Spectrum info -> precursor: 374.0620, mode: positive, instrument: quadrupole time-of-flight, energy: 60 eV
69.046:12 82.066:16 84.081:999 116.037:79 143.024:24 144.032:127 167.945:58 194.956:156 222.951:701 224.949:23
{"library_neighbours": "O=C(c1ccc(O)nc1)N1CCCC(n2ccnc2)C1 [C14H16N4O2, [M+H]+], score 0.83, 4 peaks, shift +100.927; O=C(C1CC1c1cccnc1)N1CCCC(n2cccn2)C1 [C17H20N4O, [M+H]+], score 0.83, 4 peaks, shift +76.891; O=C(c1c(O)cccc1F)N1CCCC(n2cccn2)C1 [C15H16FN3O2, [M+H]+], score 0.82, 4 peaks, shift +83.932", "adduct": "[M+H]+", "formula": "C16H16BrN5O", "fragments": "222.951 C8H4BrN2O+; 194.956 C7H4BrN2+; 116.037 C7H4N2+; 84.081 C5H10N+", "diagnostic_ions": "84.081 = tetrahydropyridinium (piperidine type)", "groups": "amide, pyridine, piperidine, imidazole, aryl bromide", "smiles": "C1C(n2ccnc2)CCCN1C(=O)c1c[nH]c2ncc(Br)cc12"}
